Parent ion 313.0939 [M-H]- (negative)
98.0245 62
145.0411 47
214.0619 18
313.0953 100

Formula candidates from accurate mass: C15H14N4O4 (-1.0 ppm), C8H20ClN6O3P (-3.6 ppm), C10H17F3N4O2S (-4.0 ppm), C14H19ClN2O4 (-6.9 ppm); 52 CHNOPSFCl formulas within 10 ppm. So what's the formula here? C15H14N4O4. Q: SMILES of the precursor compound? O=C(NCCN1C(=O)CCC1=O)c1nc2ccccc2c(=O)[nH]1. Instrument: Bruker timsTOF Pro 2. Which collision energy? stepped 20/40/60 eV. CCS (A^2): 168.3.
